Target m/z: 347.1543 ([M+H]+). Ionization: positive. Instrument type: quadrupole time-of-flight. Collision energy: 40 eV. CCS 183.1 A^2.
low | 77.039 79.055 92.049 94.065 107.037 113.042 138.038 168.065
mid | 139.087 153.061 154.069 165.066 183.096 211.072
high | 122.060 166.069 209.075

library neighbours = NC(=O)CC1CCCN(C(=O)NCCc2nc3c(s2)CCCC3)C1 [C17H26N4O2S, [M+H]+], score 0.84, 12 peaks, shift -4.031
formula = C17H22N4O2S
fragments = 209.075 C10H13N2OS+; 166.069 C9H12NS+; 165.066 C8H9N2O2+; 139.087 C7H11N2O+; 122.060 C7H8NO+
rdbe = 9
smiles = c12nc(CCNC(=O)NCc3cccc(OC)n3)sc1CCCC2
